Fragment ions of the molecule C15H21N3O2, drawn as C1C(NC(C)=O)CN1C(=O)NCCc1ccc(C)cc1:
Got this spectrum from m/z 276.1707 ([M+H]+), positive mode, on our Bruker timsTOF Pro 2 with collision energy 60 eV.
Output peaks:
Abundant, >30%: [77.0389 [C6H5+]	91.0544 [C7H7+]	104.0612 [C8H8+]	117.0701 [C9H9+]	119.0855 [C9H11+]]
Less abundant, 5-30%: [77.0478	83.0600 [C4H7N2+]	93.0711 [C7H9+]	99.0558 [C4H7N2O+]	103.0535 [C8H7+]	115.0546 [C9H7+]	115.0869 [C5H11N2O+]	116.0628 [C9H8+]]
Low abundance, <5%: [79.0564 [C6H7+]	82.0276 [C4H4NO+]	142.0740 [C6H10N2O2+]]
CCS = 162.6
